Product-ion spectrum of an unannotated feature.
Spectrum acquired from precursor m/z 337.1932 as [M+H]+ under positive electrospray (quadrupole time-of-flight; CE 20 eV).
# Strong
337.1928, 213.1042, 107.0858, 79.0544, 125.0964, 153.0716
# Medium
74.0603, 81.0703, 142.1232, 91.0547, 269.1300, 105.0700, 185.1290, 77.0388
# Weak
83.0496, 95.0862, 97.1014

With [M+H]+ as the ion type, we get M = 337.1932 - 1.0073 = 336.1859.
Candidate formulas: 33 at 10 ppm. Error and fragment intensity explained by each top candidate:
C18H25FN2O3 +3.0 ppm, 100%
C14H24N8S +4.3 ppm, 100%
C21H24N2O2 +6.4 ppm, 100%
Explained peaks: C18H25FN2O3 ties C14H24N8S. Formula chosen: C18H25FN2O3 (+3.0 ppm, RDBE 7).
Main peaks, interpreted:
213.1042 C10H14FN2O2+, loss of C8H12O
153.0716 C9H10FO+, loss of C9H16N2O2
125.0964 C8H13O+, loss of C10H13FN2O2
107.0858 C8H11+, loss of C10H15FN2O3
81.0703 C6H9+, loss of C12H17FN2O3
79.0544 C6H7+, loss of C12H19FN2O3
74.0603 C3H8NO+, loss of C15H18FNO2
Possible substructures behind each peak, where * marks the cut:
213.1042 *NC(=O)NC(C)c1ccc(F)c(OC)c1
153.0716 *C(C)c1ccc(F)c(OC)c1
125.0964 *C1CCOC(C2CC2)C1
74.0603 *C(=O)NC(*)C
Assigned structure COc1cc(C(C)NC(=O)NC2CCOC(C3CC3)C2)ccc1F; molecular formula C18H25FN2O3.
Note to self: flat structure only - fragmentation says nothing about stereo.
